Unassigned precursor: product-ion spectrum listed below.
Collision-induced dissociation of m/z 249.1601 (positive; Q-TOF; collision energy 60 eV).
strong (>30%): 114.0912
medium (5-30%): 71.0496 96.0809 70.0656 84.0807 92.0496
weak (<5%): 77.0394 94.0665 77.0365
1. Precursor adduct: [M+H]+
2. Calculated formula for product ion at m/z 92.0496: C6H6N+
3. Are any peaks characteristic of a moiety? 84.0807 = tetrahydropyridinium (piperidine type), 77.0394 = phenyl
4. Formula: C14H20N2O2
5. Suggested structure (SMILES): O=C(CCN1CCC(O)CC1)Nc1ccccc1
